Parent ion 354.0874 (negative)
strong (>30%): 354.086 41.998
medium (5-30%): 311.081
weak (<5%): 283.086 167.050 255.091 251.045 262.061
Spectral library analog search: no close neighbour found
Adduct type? [M-H]-
Possible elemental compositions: C14H23Cl2NO5 (-1.8 ppm), C14H24ClFNO2PS (+2.5 ppm), C8H17F4N5O4S (+2.6 ppm), C21H13N3O3 (-2.9 ppm), C14H13N9OS (-4.8 ppm); 47 CHNOPSFCl formulas within 5 ppm
Neutral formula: C21H13N3O3
Neutral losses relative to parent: CHNO (isocyanic acid) to 311.081
Canonical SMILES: O=C1Nc2ccccc2-c2nc3ccccc3c(=O)n2-c2c(O)cccc21
Known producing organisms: Malbranchea circinata
Instrument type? Orbitrap ID-X, MSn scans merged into one pseudo-MS2
Which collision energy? merged NCE 20/30/40/60
